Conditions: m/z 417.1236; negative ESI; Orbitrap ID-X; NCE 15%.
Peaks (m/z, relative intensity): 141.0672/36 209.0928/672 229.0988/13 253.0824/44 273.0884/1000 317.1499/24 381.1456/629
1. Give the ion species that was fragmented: [M+Cl]-
2. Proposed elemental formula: C18H23FN2O6
3. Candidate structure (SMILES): CC(C)C(NC(=O)OCc1ccccc1)C(=O)NC(CC(=O)O)C(=O)CF
